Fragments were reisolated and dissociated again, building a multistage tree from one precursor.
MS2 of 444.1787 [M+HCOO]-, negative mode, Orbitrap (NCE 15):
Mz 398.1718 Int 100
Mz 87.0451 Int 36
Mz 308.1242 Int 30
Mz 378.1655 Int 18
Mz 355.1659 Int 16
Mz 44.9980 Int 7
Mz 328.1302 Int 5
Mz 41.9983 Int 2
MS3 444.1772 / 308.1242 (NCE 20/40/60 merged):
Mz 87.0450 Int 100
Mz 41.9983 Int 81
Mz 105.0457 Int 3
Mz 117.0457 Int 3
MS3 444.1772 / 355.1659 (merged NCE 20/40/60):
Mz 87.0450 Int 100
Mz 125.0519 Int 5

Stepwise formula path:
C19H27FN3O8-, minus C5H9FO3 gives C14H18N3O5-
C19H27FN3O8-, minus C2H3NO3 gives C17H24FN2O5-
Formula	C18H26FN3O6
Smiles	CC(C)C(=O)OCC1OC(n2ccc(N)nc2=O)C(C)(F)C1OC(=O)C(C)C
Name	Mericitabine
